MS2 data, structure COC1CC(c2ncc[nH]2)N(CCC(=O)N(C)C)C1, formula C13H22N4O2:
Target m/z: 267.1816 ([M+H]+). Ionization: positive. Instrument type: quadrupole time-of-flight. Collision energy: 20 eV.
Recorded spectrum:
199.1447 100 C10H19N2O2+
167.1187 40 C9H15N2O+
267.1823 16 C13H23N4O2+
168.1168 7
100.0764 5 C5H10NO+
180.1137 2 C9H14N3O+
CCS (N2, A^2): 160.4
